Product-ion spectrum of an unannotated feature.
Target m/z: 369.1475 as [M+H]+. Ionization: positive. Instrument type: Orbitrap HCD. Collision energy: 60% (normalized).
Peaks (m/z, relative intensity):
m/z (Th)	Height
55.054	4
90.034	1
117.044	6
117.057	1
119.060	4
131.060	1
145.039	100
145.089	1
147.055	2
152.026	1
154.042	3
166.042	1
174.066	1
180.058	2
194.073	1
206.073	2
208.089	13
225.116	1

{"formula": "C20H21ClN4O", "smiles": "Cc1ccc(Cl)cc1N1CCC(CNC(=O)c2c[nH]c3ncccc23)C1"}
